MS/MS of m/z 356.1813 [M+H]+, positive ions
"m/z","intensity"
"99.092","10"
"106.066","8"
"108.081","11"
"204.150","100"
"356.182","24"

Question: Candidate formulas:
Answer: C19H30ClNOS (+1.0 ppm), C15H20F3N7 (+2.2 ppm), C19H24F3NO2 (-5.3 ppm), C12H21N9O4 (+6.7 ppm); 46 CHNOPSFCl formulas within 10 ppm
Question: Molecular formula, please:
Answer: C15H20F3N7
Question: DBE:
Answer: 8
Question: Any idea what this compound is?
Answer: 1-[1-(pyridin-3-yl)ethyl]-4-{[1-(2,2,2-trifluoroethyl)-1H-1,2,3,4-tetrazol-5-yl]methyl}piperazine
Question: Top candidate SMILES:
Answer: CC(c1cccnc1)N1CCN(Cc2nnnn2CC(F)(F)F)CC1
Question: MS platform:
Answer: Bruker timsTOF Pro 2
Question: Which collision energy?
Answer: 20 eV
Question: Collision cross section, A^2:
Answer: 175.6
